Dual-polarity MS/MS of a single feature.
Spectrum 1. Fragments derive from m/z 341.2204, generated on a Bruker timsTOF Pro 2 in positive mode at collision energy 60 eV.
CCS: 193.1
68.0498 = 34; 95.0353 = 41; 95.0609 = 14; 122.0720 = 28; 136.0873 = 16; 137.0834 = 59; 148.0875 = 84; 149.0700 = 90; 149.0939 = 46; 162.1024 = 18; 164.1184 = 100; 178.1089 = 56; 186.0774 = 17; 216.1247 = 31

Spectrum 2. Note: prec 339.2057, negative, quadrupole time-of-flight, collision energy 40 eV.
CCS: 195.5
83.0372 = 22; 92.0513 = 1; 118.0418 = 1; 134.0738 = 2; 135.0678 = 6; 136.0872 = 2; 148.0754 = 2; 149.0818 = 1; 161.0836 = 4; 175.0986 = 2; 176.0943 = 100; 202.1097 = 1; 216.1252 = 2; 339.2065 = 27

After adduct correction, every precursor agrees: 340.2131 from 341.2204 as [M+H]+, 340.2130 from 339.2057 as [M-H]-.
FORMULA: C17H24N8
FRAGMENTS: from the [M+H]+ precursor, 178.1089 C8H12N5+, 164.1184 C9H14N3+, 149.0700 C6H7N5+, 148.0875 C8H10N3+, 137.0834 C6H9N4+
SMILES: CCCc1cc(NC2CCc3nc(C(C)C)nn3C2)n2ncnc2n1
